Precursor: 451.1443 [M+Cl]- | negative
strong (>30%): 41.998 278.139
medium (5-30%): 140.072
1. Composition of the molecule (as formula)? C22H25FN2O5
2. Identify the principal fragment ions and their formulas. 278.139 C15H20NO4-; 140.072 C7H10NO2-; 41.998 CNO-
3. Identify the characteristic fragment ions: 41.998 = cyanate
4. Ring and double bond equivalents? 11
5. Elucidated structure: COc1ccc(C(=O)NC2CCCC(OC(=O)Nc3ccc(F)cc3)C2)c(OC)c1
6. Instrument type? Orbitrap ID-X, MSn scans merged into one pseudo-MS2
7. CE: stepped or merged NCE 15/20/40/60
